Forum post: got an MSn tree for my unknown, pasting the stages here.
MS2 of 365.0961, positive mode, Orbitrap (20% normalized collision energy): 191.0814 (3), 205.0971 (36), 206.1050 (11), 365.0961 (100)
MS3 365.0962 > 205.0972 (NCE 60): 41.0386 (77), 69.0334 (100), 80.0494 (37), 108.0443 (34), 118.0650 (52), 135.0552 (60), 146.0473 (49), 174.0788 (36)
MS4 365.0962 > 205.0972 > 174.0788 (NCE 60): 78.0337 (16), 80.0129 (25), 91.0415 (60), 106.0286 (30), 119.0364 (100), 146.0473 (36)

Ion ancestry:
C17H18FN2O4S+ -(C6H5FO2S)-> C11H13N2O2+ -(CH3O)-> C10H10N2O+
1. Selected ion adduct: [M+H]+
2. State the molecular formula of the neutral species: C17H17FN2O4S
3. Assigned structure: COc1ccc(NS(=O)(=O)c2ccccc2F)cc1N1CCCC1=O
